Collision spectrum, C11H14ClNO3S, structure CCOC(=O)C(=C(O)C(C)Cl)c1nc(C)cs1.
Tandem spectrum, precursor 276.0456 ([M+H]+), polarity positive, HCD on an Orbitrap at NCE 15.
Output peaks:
S (> 30 %): 230.0036 240.0688
M (5–30 %): 276.0456 212.0376
W (≤ 5 %): 166.0322 184.0427 202.0087
